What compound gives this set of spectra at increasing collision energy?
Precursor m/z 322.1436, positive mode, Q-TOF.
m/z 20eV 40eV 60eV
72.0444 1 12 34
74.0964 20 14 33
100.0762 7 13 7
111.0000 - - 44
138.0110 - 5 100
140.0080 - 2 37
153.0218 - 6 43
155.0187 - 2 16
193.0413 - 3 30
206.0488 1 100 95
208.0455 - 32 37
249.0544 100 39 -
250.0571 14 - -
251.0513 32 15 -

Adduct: [M+H]+
Formula: C15H20ClN5O
Name: 1-{2-[3-(4-chlorophenyl)-1H-1,2,4-triazol-5-yl]ethyl}-3,3-diethylurea
Smiles: N(CC)(CC)C(=O)NCCc1nc(-c2ccc(Cl)cc2)n[nH]1
